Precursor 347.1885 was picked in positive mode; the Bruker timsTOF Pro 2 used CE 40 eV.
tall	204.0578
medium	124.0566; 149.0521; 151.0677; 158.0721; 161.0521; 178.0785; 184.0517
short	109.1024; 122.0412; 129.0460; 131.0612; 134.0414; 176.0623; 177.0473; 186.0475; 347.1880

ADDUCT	[M+H]+
CANDIDATE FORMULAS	C19H27N2O2P (+0.6 ppm), C18H23FN4O2 (+2.1 ppm), C20H26O5 (+9.2 ppm); 46 CHNOPSFCl formulas within 10 ppm
FORMULA	C18H23FN4O2
RDBE	9
SMILES	CC1(C)CC(NC(=O)Nc2cnn(-c3ccccc3F)c2)C(C)(C)O1
